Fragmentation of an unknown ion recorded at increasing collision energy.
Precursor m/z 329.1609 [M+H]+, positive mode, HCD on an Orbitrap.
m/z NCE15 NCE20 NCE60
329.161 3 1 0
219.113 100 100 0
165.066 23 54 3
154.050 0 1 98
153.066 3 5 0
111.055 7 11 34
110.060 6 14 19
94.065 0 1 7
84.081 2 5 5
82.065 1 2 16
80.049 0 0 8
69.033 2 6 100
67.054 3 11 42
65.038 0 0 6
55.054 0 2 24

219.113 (C12H15N2O2+) is most intense at low collision energy but is overtaken by 69.033 (C4H5O+) at high collision energy.
Fragments	219.113 C12H15N2O2+, 165.066 C8H9N2O2+, 111.055 C5H7N2O+, 110.060 C6H8NO+, 82.065 C5H8N+, 69.033 C4H5O+, 67.054 C5H7+, 55.054 C4H7+
Formula	C17H20N4O3
Smiles	Cc1ccc(OC2CCN(C(=O)c3cc(C4CC4)on3)CC2)nn1
